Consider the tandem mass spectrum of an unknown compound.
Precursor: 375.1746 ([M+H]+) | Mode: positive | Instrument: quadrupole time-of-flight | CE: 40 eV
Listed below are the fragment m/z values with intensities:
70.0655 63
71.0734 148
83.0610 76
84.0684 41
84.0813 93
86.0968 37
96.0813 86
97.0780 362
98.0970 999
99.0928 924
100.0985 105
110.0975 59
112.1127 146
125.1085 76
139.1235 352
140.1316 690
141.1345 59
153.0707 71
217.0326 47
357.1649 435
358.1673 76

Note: [M+H]+ assumed; M = 375.1746 - 1.0073 = 374.1673 Da.
Within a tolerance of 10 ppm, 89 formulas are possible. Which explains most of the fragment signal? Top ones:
C18H20F2N6O +1.8 ppm, 88%
C20H26N2O3S +2.4 ppm, 88%
C10H27FN8O2S2 -2.5 ppm, 87%
C10H24F2N8O3S +3.5 ppm, 88%
C11H31N6O2PS2 -3.8 ppm, 87%
Fragment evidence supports C20H26N2O3S and C18H20F2N6O equally; accepted formula C20H26N2O3S at +2.4 ppm with RDBE 9.
MS2 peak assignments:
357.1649 C20H25N2O2S+, loss of water (H2O)
140.1316 C8H16N2+, loss of C12H11O3S
139.1235 C8H15N2+, loss of C12H12O3S
99.0928 C5H11N2+, loss of C15H16O3S
98.0970 C6H12N+, loss of C14H15NO3S
97.0780 C5H9N2+, loss of C15H18O3S
71.0734 C4H9N+, loss of C16H18NO3S
So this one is 1-(4-{[1,1'-biphenyl]-2-sulfonyl}piperazin-1-yl)-2-methylpropan-2-ol, C20H26N2O3S, with SMILES CC(C)(O)CN1CCN(S(=O)(=O)c2ccccc2-c2ccccc2)CC1.
